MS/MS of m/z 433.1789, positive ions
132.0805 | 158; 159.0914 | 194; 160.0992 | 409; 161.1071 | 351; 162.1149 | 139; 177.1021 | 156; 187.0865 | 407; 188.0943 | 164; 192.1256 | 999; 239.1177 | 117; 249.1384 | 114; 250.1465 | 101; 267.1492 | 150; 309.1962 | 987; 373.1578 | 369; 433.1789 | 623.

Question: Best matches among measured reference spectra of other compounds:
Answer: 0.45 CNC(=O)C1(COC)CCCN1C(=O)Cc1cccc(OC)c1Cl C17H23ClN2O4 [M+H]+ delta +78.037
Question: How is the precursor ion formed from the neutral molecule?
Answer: [M+H]+
Question: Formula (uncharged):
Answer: C22H28N2O5S
Question: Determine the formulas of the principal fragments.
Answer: 192.1256 C11H16N2O+, 187.0865 C11H11N2O+, 160.0992 C10H12N2+
Question: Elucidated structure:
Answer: CCCOc1ccc(S(=O)(=O)Nc2ccc3c(c2)N(C(=O)COC)CCC3)cc1C
Question: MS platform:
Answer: Orbitrap ID-X
Question: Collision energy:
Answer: merged NCE 20/30/60
